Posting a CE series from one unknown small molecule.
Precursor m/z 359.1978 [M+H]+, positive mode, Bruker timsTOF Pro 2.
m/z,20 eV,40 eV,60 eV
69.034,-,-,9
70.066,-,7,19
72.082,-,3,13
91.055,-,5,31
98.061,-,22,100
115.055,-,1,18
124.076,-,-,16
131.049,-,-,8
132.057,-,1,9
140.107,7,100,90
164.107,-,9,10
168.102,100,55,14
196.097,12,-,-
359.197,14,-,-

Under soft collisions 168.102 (C9H14NO2+) leads; under hard collisions 98.061 (C5H8NO+) leads.
- Formula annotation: C20H26N2O4
- Give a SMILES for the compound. O=C(C1CCC(C(=O)NC2(c3cccc(OC)c3)CC2)O1)N1CCCC1
